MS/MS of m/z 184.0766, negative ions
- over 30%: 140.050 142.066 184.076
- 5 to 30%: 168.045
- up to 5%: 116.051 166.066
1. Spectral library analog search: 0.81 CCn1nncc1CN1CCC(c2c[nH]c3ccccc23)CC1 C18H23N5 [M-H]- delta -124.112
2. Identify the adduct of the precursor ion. [M-H]-
3. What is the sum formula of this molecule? C12H11NO
4. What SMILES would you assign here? CC(=O)C=Cc1c[nH]c2ccccc12
5. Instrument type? Orbitrap ID-X, MSn scans merged into one pseudo-MS2
6. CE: NCE 20/40/60 merged
